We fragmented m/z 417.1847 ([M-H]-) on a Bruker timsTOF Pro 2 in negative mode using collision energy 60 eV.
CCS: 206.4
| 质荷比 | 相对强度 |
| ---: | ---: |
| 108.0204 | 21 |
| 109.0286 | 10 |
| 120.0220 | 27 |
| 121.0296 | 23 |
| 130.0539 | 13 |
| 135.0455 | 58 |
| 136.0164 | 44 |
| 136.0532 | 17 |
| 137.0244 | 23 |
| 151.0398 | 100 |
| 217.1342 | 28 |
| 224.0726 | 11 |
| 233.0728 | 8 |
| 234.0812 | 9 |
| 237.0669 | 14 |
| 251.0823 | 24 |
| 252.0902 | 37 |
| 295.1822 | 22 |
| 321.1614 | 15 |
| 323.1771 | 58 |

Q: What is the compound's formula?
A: C22H30N2O4S
Q: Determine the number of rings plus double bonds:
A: 9
Q: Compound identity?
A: 4,5-dimethoxy-2-methyl-N-[2-(3-methylbutyl)-2,3-dihydro-1H-isoindol-4-yl]benzene-1-sulfonamide
Q: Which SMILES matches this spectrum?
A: COc1cc(C)c(S(=O)(=O)Nc2cccc3c2CN(CCC(C)C)C3)cc1OC
